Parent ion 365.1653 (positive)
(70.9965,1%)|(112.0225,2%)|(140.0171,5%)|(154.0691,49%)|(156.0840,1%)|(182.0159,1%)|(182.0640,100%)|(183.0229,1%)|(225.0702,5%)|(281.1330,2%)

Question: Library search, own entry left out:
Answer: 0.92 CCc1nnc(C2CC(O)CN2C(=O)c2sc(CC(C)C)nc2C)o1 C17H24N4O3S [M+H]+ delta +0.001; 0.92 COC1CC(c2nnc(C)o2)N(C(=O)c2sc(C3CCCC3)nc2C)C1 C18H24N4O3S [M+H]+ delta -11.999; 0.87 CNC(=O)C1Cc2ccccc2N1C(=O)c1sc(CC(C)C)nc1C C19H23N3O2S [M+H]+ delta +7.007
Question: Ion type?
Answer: [M+H]+
Question: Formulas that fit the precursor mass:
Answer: C17H24N4O3S (+3.1 ppm), C13H24N4O8 (-3.8 ppm), C15H26FN2O5P (+4.6 ppm), C13H28Cl2F2N4O (-7.7 ppm), C16H29Cl2F3O (+9.0 ppm); 75 CHNOPSFCl formulas within 10 ppm
Question: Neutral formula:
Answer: C17H24N4O3S
Question: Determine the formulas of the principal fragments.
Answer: 225.0702 C10H13N2O2S+; 182.0640 C9H12NOS+; 154.0691 C8H12NS+; 140.0171 C6H6NOS+
Question: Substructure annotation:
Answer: amide; methoxy; pyrrolidine; thiazole
Question: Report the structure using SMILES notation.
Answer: c1(C)nc(CC(C)C)sc1C(=O)N1CC(OC)CC1c1nnc(C)o1
Question: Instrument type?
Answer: Bruker timsTOF Pro 2
Question: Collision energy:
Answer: 40 eV
Question: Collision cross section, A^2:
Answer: 184.8
